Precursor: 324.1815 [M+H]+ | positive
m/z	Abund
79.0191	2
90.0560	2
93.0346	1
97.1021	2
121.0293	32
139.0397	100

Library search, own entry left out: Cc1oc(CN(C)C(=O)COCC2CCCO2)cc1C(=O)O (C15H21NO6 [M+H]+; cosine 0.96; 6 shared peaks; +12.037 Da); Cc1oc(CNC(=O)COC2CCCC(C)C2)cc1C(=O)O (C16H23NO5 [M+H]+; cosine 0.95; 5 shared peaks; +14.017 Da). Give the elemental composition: C17H25NO5. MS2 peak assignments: 139.0397 C7H7O3+; 121.0293 C7H5O2+. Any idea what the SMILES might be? OC(=O)c1cc(CN(C)C(=O)COC2CCCC(C)C2)oc1C. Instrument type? Bruker timsTOF Pro 2. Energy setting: 40 eV. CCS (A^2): 186.0.
